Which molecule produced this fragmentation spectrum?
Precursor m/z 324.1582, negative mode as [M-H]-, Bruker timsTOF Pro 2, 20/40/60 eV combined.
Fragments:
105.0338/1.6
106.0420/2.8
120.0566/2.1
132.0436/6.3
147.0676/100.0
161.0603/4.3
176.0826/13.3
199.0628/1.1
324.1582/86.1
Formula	C16H19N7O
Smiles	Cc1cc2c(NC3CC(=O)N(C)C3c3ccnn3C)nccn2n1
Name	(4R,5R)-1-methyl-5-(1-methyl-1H-pyrazol-5-yl)-4-({2-methylpyrazolo[1,5-a]pyrazin-4-yl}amino)pyrrolidin-2-one
